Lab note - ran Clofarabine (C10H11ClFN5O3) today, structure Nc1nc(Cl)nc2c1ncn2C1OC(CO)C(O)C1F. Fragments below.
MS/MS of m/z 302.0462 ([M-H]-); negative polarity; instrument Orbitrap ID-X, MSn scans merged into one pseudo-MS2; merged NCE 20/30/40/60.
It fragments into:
tall (above 30% of base peak): 168.008; 132.031; 302.045; 188.057; 246.062; 224.034; 66.009. medium (5-30%): 131.023; 266.069; 198.041; 228.052; 282.039; 90.009; 234.018; 117.020; 105.020.
